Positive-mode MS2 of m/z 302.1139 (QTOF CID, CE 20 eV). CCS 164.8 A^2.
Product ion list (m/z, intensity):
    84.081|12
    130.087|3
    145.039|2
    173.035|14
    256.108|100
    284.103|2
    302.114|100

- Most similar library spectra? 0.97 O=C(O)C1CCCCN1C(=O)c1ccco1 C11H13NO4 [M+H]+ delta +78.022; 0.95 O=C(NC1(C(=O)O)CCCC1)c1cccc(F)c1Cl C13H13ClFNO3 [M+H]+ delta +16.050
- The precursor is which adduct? [M+H]+
- Computed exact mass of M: 301.1063
- Which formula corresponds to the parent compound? C15H15N3O4
- Ion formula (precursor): C15H16N3O4+
- What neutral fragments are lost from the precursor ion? CH2O2 (formic acid (or H2O + CO)) to 256.108
- Any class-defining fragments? 84.081 = tetrahydropyridinium (piperidine type)
- Structure, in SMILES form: n1[nH]c(=O)c2ccccc2c1C(=O)N1CCCCC1C(=O)O
